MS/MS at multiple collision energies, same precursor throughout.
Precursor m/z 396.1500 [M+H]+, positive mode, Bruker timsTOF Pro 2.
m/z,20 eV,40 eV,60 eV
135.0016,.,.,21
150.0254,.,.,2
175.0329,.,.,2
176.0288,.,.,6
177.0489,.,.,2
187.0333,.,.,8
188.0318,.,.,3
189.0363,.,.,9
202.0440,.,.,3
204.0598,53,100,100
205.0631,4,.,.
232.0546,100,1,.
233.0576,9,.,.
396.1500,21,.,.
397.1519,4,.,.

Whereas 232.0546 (C11H10N3OS+) is the most intense fragment under gentle conditions, 204.0598 (C10H10N3S+) prevails under harsh ones.
{"formula": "C20H21N5O2S", "smiles": "CC(=O)Nc1ccc(C)c(NC(=O)C2CCCN2c2ncnc3sccc23)c1"}
